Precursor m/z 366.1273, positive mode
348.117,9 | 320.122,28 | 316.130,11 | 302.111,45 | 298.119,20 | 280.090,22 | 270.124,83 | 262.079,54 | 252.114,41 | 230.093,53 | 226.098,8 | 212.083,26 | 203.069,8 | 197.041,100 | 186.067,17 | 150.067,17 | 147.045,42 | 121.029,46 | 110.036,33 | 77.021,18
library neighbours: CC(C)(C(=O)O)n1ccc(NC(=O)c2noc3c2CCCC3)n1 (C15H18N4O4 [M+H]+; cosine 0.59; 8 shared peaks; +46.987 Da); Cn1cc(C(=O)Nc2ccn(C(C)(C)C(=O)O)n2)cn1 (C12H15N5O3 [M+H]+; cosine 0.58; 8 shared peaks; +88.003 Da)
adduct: [M+H]+
candidate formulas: C10H17F2N9O2S (+1.7 ppm), C17H17F2N3O4 (+3.6 ppm), C9H21F2N5O6S (+5.4 ppm), C10H25Cl2N5O5 (-8.9 ppm); 103 CHNOPSFCl formulas within 10 ppm
formula: C17H17F2N3O4
fragments: 320.122 C16H16F2N3O2+, 302.111 C16H14F2N3O+, 280.090 C13H12F2N3O2+, 262.079 C13H10F2N3O+, 197.041 C10H7F2O2+
smiles: CC(C)(C(=O)O)n1ccc(NC(=O)c2ccc(OC3CC3(F)F)cc2)n1
name: 2-{3-[4-(2,2-difluorocyclopropoxy)benzamido]-1H-pyrazol-1-yl}-2-methylpropanoic acid
instrument: Bruker timsTOF Pro 2
collision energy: 40 eV
